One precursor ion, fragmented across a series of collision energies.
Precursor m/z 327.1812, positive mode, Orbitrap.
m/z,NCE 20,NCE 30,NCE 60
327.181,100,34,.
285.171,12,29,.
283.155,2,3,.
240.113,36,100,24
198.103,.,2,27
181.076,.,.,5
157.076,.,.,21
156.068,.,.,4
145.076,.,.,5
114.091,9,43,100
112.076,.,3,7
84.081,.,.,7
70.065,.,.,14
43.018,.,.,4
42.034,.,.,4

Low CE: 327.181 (C18H23N4O2+) most intense. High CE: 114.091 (C6H12NO+) most intense.
Which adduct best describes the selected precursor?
[M+H]+
Anyone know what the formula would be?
C18H22N4O2
2D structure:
CC(=O)c1c(C)nn2c3ccccc3n(CCN3CCOCC3)c12
